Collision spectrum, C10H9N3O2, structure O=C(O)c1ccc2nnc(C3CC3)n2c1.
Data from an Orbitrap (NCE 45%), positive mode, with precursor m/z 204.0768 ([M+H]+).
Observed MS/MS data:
64.0183	179
66.0339	135
93.0449	999
119.0243	922
137.0349	375
158.0718	167	C9H8N3+
204.0774	314	C10H10N3O2+
